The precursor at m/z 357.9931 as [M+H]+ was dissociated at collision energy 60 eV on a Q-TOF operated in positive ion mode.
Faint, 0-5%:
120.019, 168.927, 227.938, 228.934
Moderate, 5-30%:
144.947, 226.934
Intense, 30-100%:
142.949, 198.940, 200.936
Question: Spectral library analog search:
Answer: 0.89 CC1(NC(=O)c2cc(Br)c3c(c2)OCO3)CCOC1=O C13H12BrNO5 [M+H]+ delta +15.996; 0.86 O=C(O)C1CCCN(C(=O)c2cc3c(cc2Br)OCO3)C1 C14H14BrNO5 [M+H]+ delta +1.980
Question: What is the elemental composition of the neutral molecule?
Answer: C13H12BrNO6
Question: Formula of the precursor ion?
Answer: C13H13BrNO6+
Question: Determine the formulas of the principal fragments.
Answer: 226.934 C8H4BrO3+, 198.940 C7H4BrO2+, 142.949 C5H4Br+, 120.019 C7H4O2+
Question: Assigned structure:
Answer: O=C(O)C1CN(C(=O)c2cc(Br)c3c(c2)OCO3)CCO1
Question: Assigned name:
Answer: 4-(7-bromo-1,3-dioxaindane-5-carbonyl)morpholine-2-carboxylic acid
